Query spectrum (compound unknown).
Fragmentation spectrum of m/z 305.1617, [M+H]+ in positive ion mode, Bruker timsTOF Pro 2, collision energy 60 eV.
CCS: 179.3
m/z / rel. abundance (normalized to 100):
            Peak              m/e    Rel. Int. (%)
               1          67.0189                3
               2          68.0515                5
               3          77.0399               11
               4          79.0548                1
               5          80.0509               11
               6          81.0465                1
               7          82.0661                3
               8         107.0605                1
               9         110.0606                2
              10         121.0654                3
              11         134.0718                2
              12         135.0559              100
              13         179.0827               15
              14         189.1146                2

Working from [M+H]+: M = 305.1617 - 1.0073 = 304.1544 Da.
Candidate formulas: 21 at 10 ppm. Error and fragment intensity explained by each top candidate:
C13H25N2O4P -2.5 ppm, 38%
C15H20N4O3 +2.9 ppm, 100%
C13H17FN8 -5.3 ppm, 89%
C9H21N8O2P +6.3 ppm, 100%
C10H18F2N8O -9.0 ppm, 91%
Parsimony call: C15H20N4O3 (+2.9 ppm, RDBE 8) beats C9H21N8O2P, which covers the fragments equally but needs more heteroatom kinds.
Fragment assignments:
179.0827 C9H11N2O2+, loss of C6H10N2O
135.0559 C7H7N2O+, loss of C8H14N2O2
80.0509 C5H6N+, loss of C10H15N3O3
68.0515 C4H6N+, loss of C11H15N3O3
67.0189 C4H3O+, loss of C11H18N4O2
Q: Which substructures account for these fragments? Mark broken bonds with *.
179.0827 *C(=O)c1n[nH]c2c1CC(C)OC2C
Taken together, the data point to Cc1noc(C)c1CNC(=O)c1n[nH]c2c1CC(C)OC2C (C15H20N4O3).
Stereochemistry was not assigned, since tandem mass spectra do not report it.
